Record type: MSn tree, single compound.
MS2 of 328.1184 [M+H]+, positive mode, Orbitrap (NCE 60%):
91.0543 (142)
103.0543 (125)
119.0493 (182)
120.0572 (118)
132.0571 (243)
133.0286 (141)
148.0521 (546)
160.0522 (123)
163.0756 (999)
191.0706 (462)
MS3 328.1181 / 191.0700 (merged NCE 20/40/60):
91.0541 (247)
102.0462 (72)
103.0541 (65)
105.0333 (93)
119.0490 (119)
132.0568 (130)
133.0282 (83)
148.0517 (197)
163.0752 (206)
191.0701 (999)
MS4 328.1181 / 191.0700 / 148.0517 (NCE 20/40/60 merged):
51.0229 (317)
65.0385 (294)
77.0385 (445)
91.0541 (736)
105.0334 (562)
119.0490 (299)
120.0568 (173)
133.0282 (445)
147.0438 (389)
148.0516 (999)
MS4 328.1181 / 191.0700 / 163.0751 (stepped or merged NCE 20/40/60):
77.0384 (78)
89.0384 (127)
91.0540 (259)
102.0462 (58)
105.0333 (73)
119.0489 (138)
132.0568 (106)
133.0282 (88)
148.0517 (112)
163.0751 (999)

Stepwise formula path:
C18H18NO5+, minus C7H7NO2 gives C11H11O3+, minus C2H3O gives C9H8O2+
C18H18NO5+, minus C7H7NO2 gives C11H11O3+, minus CO gives C10H11O2+
FORMULA: C18H17NO5
CLASS: Cinnamic acids and derivatives / Cinnamic acid amides
SMILES: N(C(=O)C=Cc1ccc(OC)c(OC)c1)c1ccccc1C(=O)O
NAME: tranilast
